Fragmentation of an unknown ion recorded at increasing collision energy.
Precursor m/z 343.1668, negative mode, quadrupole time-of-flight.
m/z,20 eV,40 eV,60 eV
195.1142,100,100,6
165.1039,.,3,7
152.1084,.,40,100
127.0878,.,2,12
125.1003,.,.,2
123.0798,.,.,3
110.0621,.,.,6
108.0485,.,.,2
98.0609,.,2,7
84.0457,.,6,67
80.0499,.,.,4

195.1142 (C10H15N2O2-) dominates at low energy and 152.1084 (C9H14NO-) at high energy.
{"adduct": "[M-H]-", "fragments": "195.1142 C10H15N2O2-; 152.1084 C9H14NO-; 127.0878 C6H11N2O-; 84.0457 C4H6NO-", "formula": "C19H24N2O4", "smiles": "O=C(NCC(C(=O)O)c1ccccc1)C1CCCN(C(=O)C2CC2)C1"}
